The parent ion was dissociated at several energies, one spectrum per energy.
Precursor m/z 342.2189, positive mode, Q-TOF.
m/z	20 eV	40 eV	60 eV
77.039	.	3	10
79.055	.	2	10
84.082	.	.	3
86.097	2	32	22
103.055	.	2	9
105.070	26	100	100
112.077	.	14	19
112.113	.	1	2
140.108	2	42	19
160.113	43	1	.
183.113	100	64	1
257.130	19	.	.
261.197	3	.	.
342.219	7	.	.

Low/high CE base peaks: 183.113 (C9H15N2O2+) / 105.070 (C8H9+).
Adduct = [M+H]+
Fragments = 257.130 C15H17N2O2+, 183.113 C9H15N2O2+, 160.113 C11H14N+, 140.108 C8H14NO+, 112.077 C6H10NO+, 105.070 C8H9+, 86.097 C5H12N+, 79.055 C6H7+
Formula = C20H27N3O2
Smiles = C#CCN(Cc1ccc(C)cc1)C(=O)NCCC(=O)N1CCCCC1
